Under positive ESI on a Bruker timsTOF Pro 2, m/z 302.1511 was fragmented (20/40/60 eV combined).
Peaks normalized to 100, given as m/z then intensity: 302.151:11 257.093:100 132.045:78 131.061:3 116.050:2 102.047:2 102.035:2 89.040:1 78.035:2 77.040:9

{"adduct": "[M+H]+", "formula": "C16H19N3O3", "smiles": "COC(=O)C1CC1c1nc(-c2ccc(CN(C)C)cc2)no1"}
